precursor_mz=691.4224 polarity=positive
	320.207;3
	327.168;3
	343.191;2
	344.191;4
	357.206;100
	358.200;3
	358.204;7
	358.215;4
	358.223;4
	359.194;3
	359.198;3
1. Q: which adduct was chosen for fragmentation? [2M+Na]+
2. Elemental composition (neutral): C18H27FN4O
3. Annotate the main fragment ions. 357.206 C18H27FN4NaO+
4. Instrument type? Bruker timsTOF Pro 2
5. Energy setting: 20/40/60 eV combined
6. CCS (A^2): 263.8
